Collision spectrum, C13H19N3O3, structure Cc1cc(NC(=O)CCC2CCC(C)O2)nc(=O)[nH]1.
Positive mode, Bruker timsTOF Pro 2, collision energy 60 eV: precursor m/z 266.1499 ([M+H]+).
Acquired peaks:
DOMINANT [over 30%]	79.0539 [C6H7+] 81.0699 [C6H9+] 83.0602 [C4H7N2+] 109.0401 [C5H5N2O+] 126.0668 [C5H8N3O+]
INTERMEDIATE [5 to 30%]	67.0533 [C5H7+] 77.0388 [C6H5+] 85.0294 [C4H5O2+] 93.0678 95.0855 [C7H11+] 108.0553 [C5H6N3+]
Collision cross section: 160.7
